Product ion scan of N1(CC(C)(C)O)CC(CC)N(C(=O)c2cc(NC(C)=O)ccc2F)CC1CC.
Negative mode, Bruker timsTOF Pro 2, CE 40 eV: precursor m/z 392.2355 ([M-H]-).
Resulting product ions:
• (110.0419 86)
• (132.0449 12)
• (132.0491 4)
• (152.0514 100)
• (207.0947 4)
• (292.1818 17)
• (350.2257 32)
• (392.2358 3)
Collision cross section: 190.0
